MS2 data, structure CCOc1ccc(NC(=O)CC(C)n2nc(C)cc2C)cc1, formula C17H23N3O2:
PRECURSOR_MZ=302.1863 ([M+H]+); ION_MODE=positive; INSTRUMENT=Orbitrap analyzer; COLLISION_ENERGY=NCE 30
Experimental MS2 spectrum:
69.0331	155
97.0756	598
165.1018	813
206.1172	999
